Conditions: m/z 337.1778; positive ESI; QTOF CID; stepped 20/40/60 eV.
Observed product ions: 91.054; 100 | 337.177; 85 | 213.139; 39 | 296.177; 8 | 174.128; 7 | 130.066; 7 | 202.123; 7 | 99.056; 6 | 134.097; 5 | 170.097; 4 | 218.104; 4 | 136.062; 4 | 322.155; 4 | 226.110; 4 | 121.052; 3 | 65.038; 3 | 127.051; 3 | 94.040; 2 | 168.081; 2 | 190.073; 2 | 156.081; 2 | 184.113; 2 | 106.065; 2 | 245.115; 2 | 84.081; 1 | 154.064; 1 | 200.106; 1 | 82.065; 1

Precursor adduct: [M+H]+. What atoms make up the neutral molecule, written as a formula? C18H20N6O. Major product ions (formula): 296.177 C16H20N6+; 174.128 C12H16N+; 134.097 C9H12N+; 130.066 C9H8N+; 91.054 C7H7+. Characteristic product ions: 91.054 = benzyl/tropylium. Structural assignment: Nc1ccnc(-c2noc(C3CCCN(Cc4ccccc4)C3)n2)n1. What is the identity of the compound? 2-[5-(1-benzylpiperidin-3-yl)-1,2,4-oxadiazol-3-yl]pyrimidin-4-amine.
